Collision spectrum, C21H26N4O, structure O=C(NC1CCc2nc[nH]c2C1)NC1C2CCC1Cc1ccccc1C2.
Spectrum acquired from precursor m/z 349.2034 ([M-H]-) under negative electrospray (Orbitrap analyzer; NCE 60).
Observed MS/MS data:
{(41.9982,100) CNO-, (119.0615,63) C7H7N2-, (136.0880,59) C7H10N3-, (81.0456,33) C4H5N2-, (93.0457,30) C5H5N2-}
